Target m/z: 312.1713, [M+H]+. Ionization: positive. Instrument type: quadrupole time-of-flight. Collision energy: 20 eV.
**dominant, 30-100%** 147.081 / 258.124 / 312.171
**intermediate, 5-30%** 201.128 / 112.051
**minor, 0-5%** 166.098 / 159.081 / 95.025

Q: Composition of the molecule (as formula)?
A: C18H21N3O2
Q: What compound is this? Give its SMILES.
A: C1(NC(=O)c2ccnn2C2CCC2)CCc2cc(O)ccc2C1
Q: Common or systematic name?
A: 1-cyclobutyl-N-(6-hydroxy-1,2,3,4-tetrahydronaphthalen-2-yl)-1H-pyrazole-5-carboxamide
